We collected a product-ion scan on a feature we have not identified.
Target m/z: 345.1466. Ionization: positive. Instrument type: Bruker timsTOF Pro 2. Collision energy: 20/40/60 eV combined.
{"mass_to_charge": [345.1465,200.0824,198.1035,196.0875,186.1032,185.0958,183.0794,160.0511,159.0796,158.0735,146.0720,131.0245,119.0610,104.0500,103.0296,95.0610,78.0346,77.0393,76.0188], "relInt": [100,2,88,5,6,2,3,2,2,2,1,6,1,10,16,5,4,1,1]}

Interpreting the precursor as [M+H]+ gives M = 345.1466 - 1.0073, i.e. 344.1393 Da.
Formula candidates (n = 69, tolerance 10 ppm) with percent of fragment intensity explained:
C16H17FN6O2 -1.1 ppm, 100%
C11H18ClFN10 +1.4 ppm, 100%
C19H16N6O +2.2 ppm, 100%
C17H21N4O2P -2.6 ppm, 100%
Result: C19H16N6O (+2.2 ppm, RDBE 15). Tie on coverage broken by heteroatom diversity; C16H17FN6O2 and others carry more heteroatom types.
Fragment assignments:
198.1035 C12H12N3+, loss of C7H5N3O
196.0875 C12H10N3+, loss of C7H7N3O
186.1032 C11H12N3+, loss of C8H5N3O
131.0245 C7H3N2O+, loss of C12H14N4
103.0296 C6H3N2+, loss of C13H14N4O
78.0346 C5H4N+, loss of C14H13N5O
Annotation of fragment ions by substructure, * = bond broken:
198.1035 *CCCC(*)c1nc(-c2ccccc2)n[nH]1
196.0875 *CCCC(*)c1nc(-c2ccccc2)n[nH]1
186.1032 *CCC(*)c1nc(-c2ccccc2)n[nH]1
131.0245 *C(=O)c1ccc(C#N)cn1
We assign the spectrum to 6-[2-(3-phenyl-1H-1,2,4-triazol-5-yl)pyrrolidine-1-carbonyl]pyridine-3-carbonitrile, formula C19H16N6O, SMILES N1(C(=O)c2ccc(C#N)cn2)CCCC1c1nc(-c2ccccc2)n[nH]1.
